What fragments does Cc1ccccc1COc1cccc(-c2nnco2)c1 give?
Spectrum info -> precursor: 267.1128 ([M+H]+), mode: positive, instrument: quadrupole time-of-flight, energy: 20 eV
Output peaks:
105.034 | 3 C7H5O+
105.070 | 99 C8H9+
121.029 | 2
147.056 | 69 C8H7N2O+
162.043 | 14 C8H6N2O2+
163.051 | 33 C8H7N2O2+
175.051 | 93 C9H7N2O2+
225.091 | 4
267.114 | 100 C16H15N2O2+
Ion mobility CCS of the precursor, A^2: 158.8
